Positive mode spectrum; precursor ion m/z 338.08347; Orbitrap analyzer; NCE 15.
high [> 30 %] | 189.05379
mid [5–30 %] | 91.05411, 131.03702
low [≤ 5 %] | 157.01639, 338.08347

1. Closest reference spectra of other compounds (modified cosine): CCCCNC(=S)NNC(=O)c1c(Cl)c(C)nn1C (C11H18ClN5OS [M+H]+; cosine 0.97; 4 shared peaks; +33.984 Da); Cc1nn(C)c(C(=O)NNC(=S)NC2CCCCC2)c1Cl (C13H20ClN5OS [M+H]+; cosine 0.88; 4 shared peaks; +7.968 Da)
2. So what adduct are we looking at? [M+H]+
3. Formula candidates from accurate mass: C14H16ClN5OS (-0.6 ppm), C10H15N3O10 (+1.3 ppm), C12H20NO6PS (+3.9 ppm), C9H11ClF3N9 (-4.8 ppm); 46 CHNOPSFCl formulas within 5 ppm
4. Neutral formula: C14H16ClN5OS
5. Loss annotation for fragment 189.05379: C8H7NS
6. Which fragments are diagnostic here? 91.05411 = benzyl/tropylium
7. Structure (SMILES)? Cc1nn(C)c(C(=O)NNC(=S)NCc2ccccc2)c1Cl
